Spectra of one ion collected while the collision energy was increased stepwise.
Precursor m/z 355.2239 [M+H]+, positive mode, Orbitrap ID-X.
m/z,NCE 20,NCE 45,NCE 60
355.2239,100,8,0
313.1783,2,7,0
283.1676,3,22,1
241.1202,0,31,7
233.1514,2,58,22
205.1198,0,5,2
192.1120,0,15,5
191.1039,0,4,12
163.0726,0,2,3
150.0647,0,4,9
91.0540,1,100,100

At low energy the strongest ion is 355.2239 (C19H27N6O+), but at high energy 91.0540 (C7H7+) outgrows it.
FRAGMENTS	283.1676 C15H19N6+; 241.1202 C12H13N6+; 233.1514 C11H17N6+; 191.1039 C8H11N6+; 91.0540 C7H7+
FORMULA	C19H26N6O
NAME	roscovitine
SMILES	CCC(CO)Nc1nc(NCc2ccccc2)c2ncn(C(C)C)c2n1
REPORTED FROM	Ophioparma ventosa
